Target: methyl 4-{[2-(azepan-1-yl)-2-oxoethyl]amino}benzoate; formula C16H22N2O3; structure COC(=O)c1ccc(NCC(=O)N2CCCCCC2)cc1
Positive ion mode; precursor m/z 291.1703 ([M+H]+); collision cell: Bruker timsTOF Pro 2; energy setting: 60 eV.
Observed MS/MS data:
dominant (over 30%): m/z 77.039 [C6H5+],91.055 [C7H7+],103.018 [C7H3O+],104.050 [C7H6N+],105.058 [C7H7N+],119.013 [C7H3O2+],120.021 [C7H4O2+],164.071 [C9H10NO2+]
